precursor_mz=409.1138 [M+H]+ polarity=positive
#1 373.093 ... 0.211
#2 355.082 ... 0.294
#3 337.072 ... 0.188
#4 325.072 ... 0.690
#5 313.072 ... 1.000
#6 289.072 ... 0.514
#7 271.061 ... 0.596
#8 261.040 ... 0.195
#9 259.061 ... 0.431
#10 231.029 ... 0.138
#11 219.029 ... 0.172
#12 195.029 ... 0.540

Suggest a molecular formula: C19H20O10
Elemental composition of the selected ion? C19H21O10+
Note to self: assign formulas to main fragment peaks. 325.072 C18H13O6+; 313.072 C17H13O6+; 289.072 C15H13O6+; 271.061 C15H11O5+; 195.029 C9H7O5+
For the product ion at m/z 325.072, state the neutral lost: CH8O4
How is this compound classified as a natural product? Polyketides > Phloroglucinols > Acyl phloroglucinols
Deduced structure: O=C(c1ccc(O)cc1)c1c(O)cc(O)c(C2OC(CO)C(O)C(O)C2O)c1O
Assigned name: Iriflophenone 3-C-glucoside
What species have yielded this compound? Aquilaria sinensis
Instrument: Orbitrap ID-X
CE: NCE 20%
